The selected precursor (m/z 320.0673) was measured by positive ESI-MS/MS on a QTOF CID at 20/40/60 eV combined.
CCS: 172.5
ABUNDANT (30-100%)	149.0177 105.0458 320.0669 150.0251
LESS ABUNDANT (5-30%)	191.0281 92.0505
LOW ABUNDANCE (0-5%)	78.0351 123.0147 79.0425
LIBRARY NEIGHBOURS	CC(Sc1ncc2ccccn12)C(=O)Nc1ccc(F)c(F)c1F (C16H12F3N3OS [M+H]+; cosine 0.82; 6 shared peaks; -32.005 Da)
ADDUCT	[M+H]+
NEUTRAL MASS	319.0591
FORMULA	C15H11F2N3OS
FRAGMENTS	191.0281 C9H7N2OS+, 150.0251 C7H6N2S+
NAME	N-(3,4-difluorophenyl)-2-{imidazo[1,5-a]pyridin-3-ylsulfanyl}acetamide
SMILES	n1cc2ccccn2c1SCC(=O)Nc1ccc(F)c(F)c1
